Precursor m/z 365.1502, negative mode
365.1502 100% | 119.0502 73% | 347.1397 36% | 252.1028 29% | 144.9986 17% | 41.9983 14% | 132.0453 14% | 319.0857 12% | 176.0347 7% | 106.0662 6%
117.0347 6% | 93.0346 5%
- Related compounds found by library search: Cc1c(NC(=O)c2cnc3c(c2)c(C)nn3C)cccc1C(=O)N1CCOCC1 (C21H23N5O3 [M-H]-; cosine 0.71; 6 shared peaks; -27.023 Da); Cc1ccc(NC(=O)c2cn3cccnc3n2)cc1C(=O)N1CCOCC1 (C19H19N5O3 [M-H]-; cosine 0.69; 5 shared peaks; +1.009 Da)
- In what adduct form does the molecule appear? [M-H]-
- What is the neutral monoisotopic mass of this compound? 366.1580
- Molecular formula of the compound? C21H22N2O4
- Write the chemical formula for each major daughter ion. 347.1397 C21H19N2O3-, 319.0857 C19H13NO4-, 252.1028 C16H14NO2-, 132.0453 C8H6NO-, 119.0502 C8H7O-, 117.0347 C8H5O-, 106.0662 C7H8N-, 41.9983 CNO-
- In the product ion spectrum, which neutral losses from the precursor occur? H2O (water) to 347.1397
- What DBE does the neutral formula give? 12
- Elucidated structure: Cc1c(NC(=O)c2ccc3c(c2)CCO3)cccc1C(=O)N1CCOCC1
- Instrument: Orbitrap ID-X, MSn scans merged into one pseudo-MS2
- CE: merged NCE 20/40/45/60
